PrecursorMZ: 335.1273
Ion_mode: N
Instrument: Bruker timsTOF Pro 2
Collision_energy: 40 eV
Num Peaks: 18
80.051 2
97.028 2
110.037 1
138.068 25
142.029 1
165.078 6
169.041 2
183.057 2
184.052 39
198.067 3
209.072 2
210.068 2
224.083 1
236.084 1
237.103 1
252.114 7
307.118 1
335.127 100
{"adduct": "[M-H]-", "neutral_mass": "336.1335", "precursor_ion": "C17H15N6O2-", "fragments": "252.114 C15H14N3O-; 184.052 C10H6N3O-; 165.078 C7H9N4O-; 138.068 C6H8N3O-", "formula": "C17H16N6O2", "rdbe": "13", "groups": "aniline nitrogen; benzene ring; piperidine; furan; pyrimidine", "smiles": "O=c1nc(C2CCCN(c3ncnc4c3oc3ccccc34)C2)[nH][nH]1"}
